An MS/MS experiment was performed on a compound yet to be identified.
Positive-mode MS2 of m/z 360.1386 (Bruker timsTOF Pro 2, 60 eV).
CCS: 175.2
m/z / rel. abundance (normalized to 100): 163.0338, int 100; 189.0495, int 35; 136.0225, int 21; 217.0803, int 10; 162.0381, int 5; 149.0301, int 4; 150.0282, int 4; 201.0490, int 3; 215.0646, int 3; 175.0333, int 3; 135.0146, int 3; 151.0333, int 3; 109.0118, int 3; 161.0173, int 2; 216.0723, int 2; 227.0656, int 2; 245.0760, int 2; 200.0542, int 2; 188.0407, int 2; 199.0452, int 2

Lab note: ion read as [M+H]+, so M = 360.1386 - 1.0073 = 359.1313 Da.
formula_candidates=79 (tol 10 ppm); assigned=C18H21N3O3S; error=+2.7 ppm; rdbe=10
Fragments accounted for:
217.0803 C12H13N2S+, loss of C6H9NO3
215.0646 C12H11N2S+, loss of C6H11NO3
201.0490 C11H9N2S+, loss of C7H13NO3
189.0495 C10H9N2S+, loss of C8H13NO3
163.0338 C8H7N2S+, loss of C10H15NO3
162.0381 C9H8NS+, loss of C9H14N2O3
136.0225 C7H6NS+, loss of C11H16N2O3
Proposed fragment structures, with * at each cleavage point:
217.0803 *C1CCN(c2nc3ccccc3s2)CC1
215.0646 *C1CCN(c2nc3ccccc3s2)CC1
201.0490 *CCN(CC*)c1nc2ccccc2s1
136.0225 *c1nc2ccccc2s1
Structure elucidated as O=C(O)C1CCCN1C(=O)C1CCN(c2nc3ccccc3s2)CC1; its formula is C18H21N3O3S.
Isomeric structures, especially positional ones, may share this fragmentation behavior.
